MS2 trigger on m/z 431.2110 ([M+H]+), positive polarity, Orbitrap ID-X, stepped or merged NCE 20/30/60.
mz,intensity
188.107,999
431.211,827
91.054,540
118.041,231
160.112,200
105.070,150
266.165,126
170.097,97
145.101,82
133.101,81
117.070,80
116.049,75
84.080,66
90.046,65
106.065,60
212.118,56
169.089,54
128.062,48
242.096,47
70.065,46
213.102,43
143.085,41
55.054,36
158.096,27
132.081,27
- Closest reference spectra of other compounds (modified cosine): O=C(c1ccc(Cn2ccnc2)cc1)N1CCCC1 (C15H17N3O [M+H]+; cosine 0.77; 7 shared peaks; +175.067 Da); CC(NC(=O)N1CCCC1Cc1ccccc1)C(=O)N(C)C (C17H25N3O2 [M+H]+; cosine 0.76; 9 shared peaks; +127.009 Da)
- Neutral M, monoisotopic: 430.2039
- Determine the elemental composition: C22H30N4O3S
- Which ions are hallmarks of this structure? 91.054 = benzyl/tropylium; 84.080 = tetrahydropyridinium (piperidine type)
- What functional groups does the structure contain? amide, sulfonamide, benzene ring, piperidine, pyrazole
- Translate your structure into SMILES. c1(C)c(S(=O)(=O)N2CCCCC2)c(C)nn1Cc1ccc(C(=O)NCC2CC2)cc1
- What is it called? N-(CYCLOPROPYLMETHYL)-4-{[3,5-DIMETHYL-4-(PIPERIDINE-1-SULFONYL)-1H-PYRAZOL-1-YL]METHYL}BENZAMIDE
